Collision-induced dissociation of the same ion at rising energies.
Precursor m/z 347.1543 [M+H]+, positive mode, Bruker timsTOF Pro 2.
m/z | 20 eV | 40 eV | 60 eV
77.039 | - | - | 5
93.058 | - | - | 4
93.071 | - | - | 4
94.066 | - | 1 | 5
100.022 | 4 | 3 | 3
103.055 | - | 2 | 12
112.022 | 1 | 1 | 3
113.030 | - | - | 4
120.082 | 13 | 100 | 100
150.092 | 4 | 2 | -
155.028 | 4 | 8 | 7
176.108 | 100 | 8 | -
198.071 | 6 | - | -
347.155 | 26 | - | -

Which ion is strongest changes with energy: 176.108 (C11H14NO+) at the low end, 120.082 (C8H10N+) at the high end.
Q: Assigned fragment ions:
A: 176.108 C11H14NO+, 120.082 C8H10N+, 103.055 C8H7+
Q: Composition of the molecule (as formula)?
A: C17H22N4O2S
Q: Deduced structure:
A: CCC(=O)Nc1ccc(C(C)NC(=O)NCc2scnc2C)cc1
